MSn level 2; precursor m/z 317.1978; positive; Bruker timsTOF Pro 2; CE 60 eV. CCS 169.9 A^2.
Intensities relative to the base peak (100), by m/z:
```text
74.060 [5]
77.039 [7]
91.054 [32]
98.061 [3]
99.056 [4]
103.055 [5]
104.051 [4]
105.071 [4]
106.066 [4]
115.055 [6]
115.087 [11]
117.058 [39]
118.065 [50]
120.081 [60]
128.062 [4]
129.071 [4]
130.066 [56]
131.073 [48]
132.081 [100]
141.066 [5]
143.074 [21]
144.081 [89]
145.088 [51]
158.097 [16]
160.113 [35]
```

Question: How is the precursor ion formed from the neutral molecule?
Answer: [M+H]+
Question: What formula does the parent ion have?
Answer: C17H25N4O2+
Question: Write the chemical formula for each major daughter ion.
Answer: 145.088 C10H11N+; 144.081 C10H10N+; 132.081 C9H10N+; 131.073 C9H9N+; 130.066 C9H8N+; 120.081 C8H10N+; 118.065 C8H8N+; 117.058 C8H7N+
Question: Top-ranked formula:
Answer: C17H24N4O2
Question: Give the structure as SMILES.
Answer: c1cccc2c1N(C)CCC2CNC(=O)N1CC(NC(C)=O)C1
